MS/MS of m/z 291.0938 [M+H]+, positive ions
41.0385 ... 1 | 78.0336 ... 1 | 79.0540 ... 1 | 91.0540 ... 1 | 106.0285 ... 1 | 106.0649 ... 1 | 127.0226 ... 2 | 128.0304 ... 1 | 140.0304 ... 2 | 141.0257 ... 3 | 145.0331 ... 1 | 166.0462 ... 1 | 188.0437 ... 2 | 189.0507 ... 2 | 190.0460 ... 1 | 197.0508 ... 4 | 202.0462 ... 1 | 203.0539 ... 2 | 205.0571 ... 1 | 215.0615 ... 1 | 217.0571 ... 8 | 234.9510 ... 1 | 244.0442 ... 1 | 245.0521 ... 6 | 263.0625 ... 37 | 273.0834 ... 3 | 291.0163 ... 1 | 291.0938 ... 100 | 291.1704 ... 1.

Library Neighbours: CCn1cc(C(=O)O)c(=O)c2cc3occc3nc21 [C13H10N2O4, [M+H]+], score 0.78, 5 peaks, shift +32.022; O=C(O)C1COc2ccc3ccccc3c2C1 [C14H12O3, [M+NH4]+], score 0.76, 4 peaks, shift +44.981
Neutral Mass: 290.0867
Formula: C15H12F2N2O2
Neutral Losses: H2O (water) to 273.0834; C2H4 (ethylene) to 263.0625
Rdbe: 10
Smiles: O=C(O)c1nn(-c2ccc(F)cc2F)c2c1C1CCC2C1
Instrument: Orbitrap ID-X
Collision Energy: stepped or merged NCE 20/60
